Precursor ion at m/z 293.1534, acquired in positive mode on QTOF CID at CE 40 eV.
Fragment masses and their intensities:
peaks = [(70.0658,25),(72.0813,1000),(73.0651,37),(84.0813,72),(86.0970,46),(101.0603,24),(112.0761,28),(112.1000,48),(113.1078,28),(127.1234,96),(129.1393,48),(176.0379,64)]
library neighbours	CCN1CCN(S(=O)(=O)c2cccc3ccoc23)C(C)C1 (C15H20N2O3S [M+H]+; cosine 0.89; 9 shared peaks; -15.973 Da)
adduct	[M+H]+
candidate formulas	C12H24N2O4S (+1.5 ppm), C17H21FO3 (-4.6 ppm), C8H17F5N6 (+9.0 ppm); 24 CHNOPSFCl formulas within 10 ppm
formula	C12H24N2O4S
rdbe	2
groups	ester, methoxy, tertiary amine, sulfonamide, piperazine
name	methyl 2-methyl-3-[(2,3,4-trimethylpiperazin-1-yl)sulfonyl]propanoate
smiles	O=S(=O)(CC(C)C(=O)OC)N1CCN(C)C(C)C1C
